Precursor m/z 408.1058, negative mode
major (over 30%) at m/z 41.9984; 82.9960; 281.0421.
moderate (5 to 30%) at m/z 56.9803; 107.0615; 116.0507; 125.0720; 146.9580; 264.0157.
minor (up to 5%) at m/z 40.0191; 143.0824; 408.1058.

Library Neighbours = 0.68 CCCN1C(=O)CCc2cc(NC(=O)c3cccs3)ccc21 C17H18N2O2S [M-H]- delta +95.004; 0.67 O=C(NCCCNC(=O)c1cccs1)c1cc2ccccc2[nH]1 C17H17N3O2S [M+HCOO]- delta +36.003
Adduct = [M-H]-
Formula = C18H23N3O4S2
Smiles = CC(NC(=O)CCCCC(N)=O)c1ccccc1NS(=O)(=O)c1cccs1
Instrument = Orbitrap ID-X, MSn scans merged into one pseudo-MS2
Collision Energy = NCE 20/40/45/60 merged
